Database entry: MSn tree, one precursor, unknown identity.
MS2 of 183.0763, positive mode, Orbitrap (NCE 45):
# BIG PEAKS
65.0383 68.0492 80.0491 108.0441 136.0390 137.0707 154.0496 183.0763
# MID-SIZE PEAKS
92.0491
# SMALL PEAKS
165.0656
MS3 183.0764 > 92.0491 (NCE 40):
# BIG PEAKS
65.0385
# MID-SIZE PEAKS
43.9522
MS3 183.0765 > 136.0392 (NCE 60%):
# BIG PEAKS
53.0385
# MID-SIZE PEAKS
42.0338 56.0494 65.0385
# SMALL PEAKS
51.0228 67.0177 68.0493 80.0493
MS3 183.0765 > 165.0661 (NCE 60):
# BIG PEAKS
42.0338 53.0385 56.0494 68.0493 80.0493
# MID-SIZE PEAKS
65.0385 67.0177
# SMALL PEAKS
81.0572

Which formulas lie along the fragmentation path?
C8H11N2O3+ -(CH5NO)-> C7H6NO2+
C8H11N2O3+ -(H2O)-> C8H9N2O2+
Adduct	[M+H]+
Formula	C8H10N2O3
Smiles	Cc1c(C)nn(C)c(=O)c1C(=O)O
